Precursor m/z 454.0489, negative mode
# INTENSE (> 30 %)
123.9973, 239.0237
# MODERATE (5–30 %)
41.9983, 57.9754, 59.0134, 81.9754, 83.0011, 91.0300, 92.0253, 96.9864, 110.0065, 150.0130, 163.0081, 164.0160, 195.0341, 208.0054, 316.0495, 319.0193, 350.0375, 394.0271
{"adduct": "[M-H]-", "neutral_mass": "455.0569", "candidate_formulas": "C13H15F2N5O9S (+0.7 ppm), C16H17N5O7S2 (-1.7 ppm), C17H23Cl2NO7S (-2.3 ppm); 178 CHNOPSFCl formulas within 5 ppm", "formula": "C16H17N5O7S2", "diagnostic_ions": "59.0134 = acetate or sugar cross-ring ion, 41.9983 = cyanate", "groups": "carboxylic acid, ester, amide, lactam, thioether, thiazole", "name": "cefotaxime", "smiles": "CON=C(C(=O)NC1C(=O)N2C(C(=O)O)=C(COC(C)=O)CSC12)c1csc(N)n1", "reported_from": "Melodinus khasianus, Melodinus cochinchinensis", "instrument": "Orbitrap ID-X, MSn scans merged into one pseudo-MS2", "collision_energy": "merged NCE 15/20/40/60"}
